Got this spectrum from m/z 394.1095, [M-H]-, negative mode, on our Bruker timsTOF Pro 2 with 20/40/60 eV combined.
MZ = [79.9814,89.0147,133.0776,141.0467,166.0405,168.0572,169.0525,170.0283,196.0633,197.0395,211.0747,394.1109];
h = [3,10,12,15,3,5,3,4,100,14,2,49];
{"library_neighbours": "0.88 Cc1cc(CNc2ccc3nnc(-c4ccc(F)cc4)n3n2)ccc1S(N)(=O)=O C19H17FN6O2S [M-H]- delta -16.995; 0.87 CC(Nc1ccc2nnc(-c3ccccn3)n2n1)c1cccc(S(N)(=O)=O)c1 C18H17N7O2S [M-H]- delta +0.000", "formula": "C18H17N7O2S", "fragments": "196.0633 C10H6N5-, 170.0283 C7H8NO2S-, 79.9814 H2NO2S-", "rdbe": "14", "smiles": "Cc1cc(CNc2ccc3nnc(-c4ccccn4)n3n2)ccc1S(N)(=O)=O", "name": "2-methyl-4-({[3-(pyridin-2-yl)-[1,2,4]triazolo[4,3-b]pyridazin-6-yl]amino}methyl)benzene-1-sulfonamide"}
